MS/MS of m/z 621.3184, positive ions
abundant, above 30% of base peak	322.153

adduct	[2M+Na]+
formula	C17H21N3O2
fragments	322.153 C17H21N3NaO2+
rdbe	9
instrument	Bruker timsTOF Pro 2
collision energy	20 eV
ccs	245.4
